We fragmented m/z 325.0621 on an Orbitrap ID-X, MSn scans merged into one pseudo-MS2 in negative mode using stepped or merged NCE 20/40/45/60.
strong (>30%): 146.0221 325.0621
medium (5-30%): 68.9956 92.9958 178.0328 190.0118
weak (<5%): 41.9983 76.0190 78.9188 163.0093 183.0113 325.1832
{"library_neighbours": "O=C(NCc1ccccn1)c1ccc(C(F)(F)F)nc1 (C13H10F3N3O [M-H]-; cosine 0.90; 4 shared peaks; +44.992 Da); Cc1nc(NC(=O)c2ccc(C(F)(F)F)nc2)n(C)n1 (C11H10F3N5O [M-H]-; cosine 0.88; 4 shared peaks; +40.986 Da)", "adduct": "[M-H]-", "candidate_formulas": "C13H20Cl2O5 (+1.8 ppm), C15H13F3N2OS (-2.1 ppm), C9H18ClF3N2O3S (+4.6 ppm); 47 CHNOPSFCl formulas within 5 ppm", "formula": "C15H13F3N2OS", "fragments": "178.0328 C9H8NOS-, 146.0221 C6H3F3N-, 76.0190 C5H2N-, 68.9956 CF3-, 41.9983 CNO-", "diagnostic_ions": "41.9983 = cyanate", "groups": "amide; pyridine; thiophene; trifluoromethyl", "smiles": "O=C(NCC1(c2ccsc2)CC1)c1ccc(C(F)(F)F)nc1"}
